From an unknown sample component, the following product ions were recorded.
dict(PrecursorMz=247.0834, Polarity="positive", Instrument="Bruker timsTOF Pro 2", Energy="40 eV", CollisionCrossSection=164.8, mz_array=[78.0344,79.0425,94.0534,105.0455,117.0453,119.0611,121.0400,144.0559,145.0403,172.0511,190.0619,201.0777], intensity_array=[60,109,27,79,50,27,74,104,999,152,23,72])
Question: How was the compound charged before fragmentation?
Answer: [M+H]+
Question: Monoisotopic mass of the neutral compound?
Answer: 246.0753
Question: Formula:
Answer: C11H10N4O3
Question: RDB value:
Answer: 9
Question: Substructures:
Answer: carboxylic acid; amide; pyridine; pyrazole
Question: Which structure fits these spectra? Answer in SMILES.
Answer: O=C(O)CNC(=O)c1cnn(-c2cccnc2)c1
